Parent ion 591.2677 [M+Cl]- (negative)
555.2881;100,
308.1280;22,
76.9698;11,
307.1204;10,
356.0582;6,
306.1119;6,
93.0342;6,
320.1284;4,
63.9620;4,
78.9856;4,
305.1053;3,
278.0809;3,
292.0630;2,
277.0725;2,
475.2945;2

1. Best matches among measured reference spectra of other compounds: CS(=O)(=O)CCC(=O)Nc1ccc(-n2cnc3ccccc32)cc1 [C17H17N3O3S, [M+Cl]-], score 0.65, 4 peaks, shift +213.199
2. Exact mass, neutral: 556.2971
3. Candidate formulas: C31H44N2O5S (+2.2 ppm), C29H46F2N2O2S2 (+2.6 ppm), C23H46ClF5N4OS (-3.2 ppm), C34H49ClS2 (+3.4 ppm); 137 CHNOPSFCl formulas within 5 ppm
4. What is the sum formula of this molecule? C31H44N2O5S
5. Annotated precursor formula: C31H44ClN2O5S-
6. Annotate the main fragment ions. 555.2881 C31H43N2O5S-; 356.0582 C18H14NO5S-; 320.1284 C20H18NO3-; 93.0342 C6H5O-; 78.9856 CH3O2S-; 76.9698 CHO2S-; 63.9620 O2S-
7. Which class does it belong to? Organic oxygen compounds > Organooxygen compounds > Carbonyl compounds
8. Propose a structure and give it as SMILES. CCCCc1oc2ccc(NS(C)(=O)=O)cc2c1C(=O)c1ccc(OCCCN(CCCC)CCCC)cc1
9. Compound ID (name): Dronedarone
10. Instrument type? Orbitrap ID-X
11. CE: stepped or merged NCE 15/20/60
